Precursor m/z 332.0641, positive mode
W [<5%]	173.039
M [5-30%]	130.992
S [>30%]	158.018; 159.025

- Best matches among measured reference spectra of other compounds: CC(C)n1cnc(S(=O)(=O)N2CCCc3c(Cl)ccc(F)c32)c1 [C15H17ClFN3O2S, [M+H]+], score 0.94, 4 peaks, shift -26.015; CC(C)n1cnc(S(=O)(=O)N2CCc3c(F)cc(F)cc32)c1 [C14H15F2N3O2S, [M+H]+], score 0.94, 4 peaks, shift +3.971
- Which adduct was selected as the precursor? [M+H]+
- MONOISOTOPIC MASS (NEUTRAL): 331.0558
- From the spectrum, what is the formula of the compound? C13H15ClFN3O2S
- Formula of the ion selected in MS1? C13H16ClFN3O2S+
- Structural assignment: CC(C)n1cnc(S(=O)(=O)N(C)c2ccc(F)c(Cl)c2)c1
- Instrument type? Bruker timsTOF Pro 2
- Energy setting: 40 eV
- Collision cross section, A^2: 172.5
